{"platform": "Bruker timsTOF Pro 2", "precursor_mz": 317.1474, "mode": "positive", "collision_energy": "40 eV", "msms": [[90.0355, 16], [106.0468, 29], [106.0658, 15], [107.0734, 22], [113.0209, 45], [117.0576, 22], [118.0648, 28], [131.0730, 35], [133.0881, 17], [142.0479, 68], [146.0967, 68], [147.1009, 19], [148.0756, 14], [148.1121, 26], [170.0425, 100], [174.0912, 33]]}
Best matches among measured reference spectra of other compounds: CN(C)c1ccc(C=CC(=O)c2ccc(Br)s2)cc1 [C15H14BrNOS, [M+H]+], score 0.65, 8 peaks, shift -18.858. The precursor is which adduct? [M+H]+. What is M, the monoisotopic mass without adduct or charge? 316.1399. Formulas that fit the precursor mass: C10H25FN4O2S2 (-0.5 ppm), C15H19F3N2O2 (+0.8 ppm), C10H20ClF3N6 (+3.5 ppm), C12H26ClFN2O2S (+4.3 ppm), C12H20N4O6 (+5.8 ppm); 43 CHNOPSFCl formulas within 10 ppm. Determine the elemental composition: C15H19F3N2O2. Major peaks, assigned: 170.0425 C5H7F3NO2+, 146.0967 C10H12N+, 142.0479 C4H7F3NO+, 131.0730 C9H9N+, 113.0209 C3H4F3O+. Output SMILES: CN(CC(O)C(F)(F)F)C(=O)c1cc(C2CC2)[nH]c1C1CC1.
